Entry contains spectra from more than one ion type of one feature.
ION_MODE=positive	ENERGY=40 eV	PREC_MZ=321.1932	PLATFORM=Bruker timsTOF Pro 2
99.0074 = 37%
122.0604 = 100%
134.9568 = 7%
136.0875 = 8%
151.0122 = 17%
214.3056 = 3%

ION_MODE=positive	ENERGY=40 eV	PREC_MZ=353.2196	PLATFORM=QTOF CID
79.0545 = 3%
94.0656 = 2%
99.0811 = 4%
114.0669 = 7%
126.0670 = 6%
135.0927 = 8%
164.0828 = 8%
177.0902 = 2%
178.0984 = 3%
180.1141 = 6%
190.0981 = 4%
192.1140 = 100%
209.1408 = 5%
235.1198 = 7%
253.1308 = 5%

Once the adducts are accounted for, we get 352.2121 from 321.1932 as [M+H-CH3OH]+, 352.2123 from 353.2196 as [M+H]+.
Formula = C17H28N4O4
Fragments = from the [M+H-CH3OH]+ precursor, 136.0875 C7H10N3+; 122.0604 C7H8NO+
Smiles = COCC1(CC(=O)NCC2CC(c3nn(C)c(=O)n3C)CC2O)CC1
